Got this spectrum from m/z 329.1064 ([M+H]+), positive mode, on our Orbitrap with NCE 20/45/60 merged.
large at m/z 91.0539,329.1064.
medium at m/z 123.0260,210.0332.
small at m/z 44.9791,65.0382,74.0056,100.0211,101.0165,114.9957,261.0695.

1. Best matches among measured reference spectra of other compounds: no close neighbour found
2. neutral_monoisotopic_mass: 328.0994
3. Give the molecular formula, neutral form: C16H16N4O2S
4. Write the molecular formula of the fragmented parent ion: C16H17N4O2S+
5. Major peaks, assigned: 210.0332 C8H8N3O2S+, 91.0539 C7H7+
6. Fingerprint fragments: 91.0539 = benzyl/tropylium
7. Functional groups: imide; benzene ring; pyrrolidine
8. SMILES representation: Cc1nsc(N2CC3C(=O)N(Cc4ccccc4)C(=O)C3C2)n1
